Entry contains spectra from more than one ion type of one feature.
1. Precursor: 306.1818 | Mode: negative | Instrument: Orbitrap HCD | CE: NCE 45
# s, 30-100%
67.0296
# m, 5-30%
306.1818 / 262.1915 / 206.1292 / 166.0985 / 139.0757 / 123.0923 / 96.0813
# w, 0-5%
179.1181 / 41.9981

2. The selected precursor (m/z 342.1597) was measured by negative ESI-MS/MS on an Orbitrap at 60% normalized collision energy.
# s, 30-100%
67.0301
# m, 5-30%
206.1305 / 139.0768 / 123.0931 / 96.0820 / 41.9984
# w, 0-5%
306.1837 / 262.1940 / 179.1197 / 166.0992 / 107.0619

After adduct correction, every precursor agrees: 307.1891 from 306.1818 as [M-H]-, 307.1903 from 342.1597 as [M+Cl]-.
{"formula": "C16H25N3O3", "fragments": "from the [M+Cl]- precursor, 139.0768 C8H11O2-, 123.0931 C7H11N2-, 96.0820 C6H10N-, 67.0301 C3H3N2-, 41.9984 CNO-", "smiles": "CC(C)(C)n1cc(C(=O)NC2(C(=O)O)CCCCCC2)cn1"}
